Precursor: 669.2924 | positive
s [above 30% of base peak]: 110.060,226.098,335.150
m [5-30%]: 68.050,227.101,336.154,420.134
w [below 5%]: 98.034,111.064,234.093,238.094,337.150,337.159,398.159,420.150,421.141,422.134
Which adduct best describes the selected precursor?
[2M+H]+
Which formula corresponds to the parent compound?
C19H18N4O2
State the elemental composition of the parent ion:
C38H37N8O4+
Which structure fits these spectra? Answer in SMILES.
Cc1noc(C)c1CNc1nnc(Cc2ccc3ccccc3c2)o1
Identified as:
N-[(3,5-dimethyl-1,2-oxazol-4-yl)methyl]-5-[(naphthalen-2-yl)methyl]-1,3,4-oxadiazol-2-amine
Instrument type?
Bruker timsTOF Pro 2
Collision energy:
20/40/60 eV combined
Collision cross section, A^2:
254.8
